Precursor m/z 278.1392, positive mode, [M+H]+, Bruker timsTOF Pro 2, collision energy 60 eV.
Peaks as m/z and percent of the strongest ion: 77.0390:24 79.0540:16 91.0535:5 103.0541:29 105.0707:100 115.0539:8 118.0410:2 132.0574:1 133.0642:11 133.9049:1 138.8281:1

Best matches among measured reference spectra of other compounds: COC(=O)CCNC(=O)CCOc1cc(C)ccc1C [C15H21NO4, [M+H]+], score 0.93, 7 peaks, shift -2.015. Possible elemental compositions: C8H19N7O2S (-0.6 ppm), C15H19NO4 (+1.9 ppm), C12H20FNO5 (-2.3 ppm), C13H21F2NOS (+2.6 ppm), C9H20N5O3P (+5.6 ppm); 15 CHNOPSFCl formulas within 10 ppm. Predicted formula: C15H19NO4. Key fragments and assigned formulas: 133.0642 C9H9O+, 105.0707 C8H9+, 103.0541 C8H7+, 79.0540 C6H7+, 77.0390 C6H5+. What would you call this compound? 3-[(3,4-dihydro-2H-1-benzopyran-3-yl)formamido]-2-methylbutanoic acid. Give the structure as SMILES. CC(NC(=O)C1COc2ccccc2C1)C(C)C(=O)O.
